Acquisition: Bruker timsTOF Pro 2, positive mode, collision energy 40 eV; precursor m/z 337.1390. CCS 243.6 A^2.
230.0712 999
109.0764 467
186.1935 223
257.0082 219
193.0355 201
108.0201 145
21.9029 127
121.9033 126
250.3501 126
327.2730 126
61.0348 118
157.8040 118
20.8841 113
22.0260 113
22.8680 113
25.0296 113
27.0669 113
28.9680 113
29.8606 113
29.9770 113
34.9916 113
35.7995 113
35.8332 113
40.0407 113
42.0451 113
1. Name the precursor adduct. [M+H]+
2. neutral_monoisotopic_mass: 336.1310
3. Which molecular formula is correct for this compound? C15H15F3N6
4. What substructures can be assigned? benzene ring; pyrazole; trifluoromethyl
5. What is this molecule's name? 2-[(1,4-dimethyl-1H-pyrazol-3-yl)methyl]-5-{[4-(trifluoromethyl)phenyl]methyl}-2H-1,2,3,4-tetrazole
6. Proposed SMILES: Cc1cn(C)nc1Cn1nnc(Cc2ccc(C(F)(F)F)cc2)n1
